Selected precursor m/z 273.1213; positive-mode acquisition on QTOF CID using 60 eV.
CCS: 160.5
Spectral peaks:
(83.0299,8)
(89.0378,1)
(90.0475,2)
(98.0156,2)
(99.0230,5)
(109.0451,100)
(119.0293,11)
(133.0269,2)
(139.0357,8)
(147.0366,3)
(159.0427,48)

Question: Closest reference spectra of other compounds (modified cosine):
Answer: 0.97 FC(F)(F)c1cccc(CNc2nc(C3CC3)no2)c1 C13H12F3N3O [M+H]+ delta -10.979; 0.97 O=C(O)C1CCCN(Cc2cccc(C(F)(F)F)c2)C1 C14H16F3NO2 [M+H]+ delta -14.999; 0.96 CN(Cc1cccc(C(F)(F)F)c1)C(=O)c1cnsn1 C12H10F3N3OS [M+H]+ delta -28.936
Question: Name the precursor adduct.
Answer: [M+H]+
Question: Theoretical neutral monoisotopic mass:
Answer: 272.1136
Question: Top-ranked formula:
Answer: C13H15F3N2O
Question: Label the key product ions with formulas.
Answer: 159.0427 C8H6F3+; 119.0293 C8H4F+; 109.0451 C7H6F+
Question: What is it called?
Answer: 3-(cyclopropylmethyl)-1-{[4-(trifluoromethyl)phenyl]methyl}urea
Question: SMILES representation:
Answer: O=C(NCc1ccc(C(F)(F)F)cc1)NCC1CC1
